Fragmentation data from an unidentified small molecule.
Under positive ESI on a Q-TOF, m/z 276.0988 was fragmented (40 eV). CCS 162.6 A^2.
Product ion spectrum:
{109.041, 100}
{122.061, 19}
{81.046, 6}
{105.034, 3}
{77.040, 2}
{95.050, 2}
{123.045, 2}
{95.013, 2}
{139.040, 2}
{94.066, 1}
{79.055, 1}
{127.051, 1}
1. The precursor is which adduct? [M+H]+
2. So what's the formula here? C13H13N3O4
3. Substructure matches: carboxylic acid; amide; furan; imidazole
4. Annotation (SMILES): Cc1ncc(C(=O)N2CCc3occc3C2C(=O)O)[nH]1
5. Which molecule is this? 5-(2-methyl-1H-imidazole-4-carbonyl)-4H,5H,6H,7H-furo[3,2-c]pyridine-4-carboxylic acid
